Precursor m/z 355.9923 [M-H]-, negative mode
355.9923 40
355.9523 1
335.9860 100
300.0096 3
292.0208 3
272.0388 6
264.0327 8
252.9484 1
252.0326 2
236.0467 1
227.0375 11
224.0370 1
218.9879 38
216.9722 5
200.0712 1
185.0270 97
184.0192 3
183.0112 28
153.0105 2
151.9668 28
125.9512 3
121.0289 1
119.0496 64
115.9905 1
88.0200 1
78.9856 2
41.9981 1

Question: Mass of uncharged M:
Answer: 357.0005
Question: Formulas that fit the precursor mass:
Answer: C13H15Cl2F2NS2 (+1.3 ppm), C16H8ClF4NS (-1.8 ppm), C12H14Cl2FNO4S (-2.5 ppm), C11H5F6N3O2S (-3.1 ppm), C19HF6N (-4.9 ppm); 70 CHNOPSFCl formulas within 5 ppm
Question: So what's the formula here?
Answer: C12H14Cl2FNO4S
Question: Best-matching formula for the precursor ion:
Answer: C12H13Cl2FNO4S-
Question: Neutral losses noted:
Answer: FH (hydrogen fluoride) to 335.9860
Question: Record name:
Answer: Florfenicol
Question: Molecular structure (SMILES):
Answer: CS(=O)(=O)c1ccc(C(O)C(CF)NC(=O)C(Cl)Cl)cc1
Question: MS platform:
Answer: Orbitrap ID-X
Question: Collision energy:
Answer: 15% (normalized)
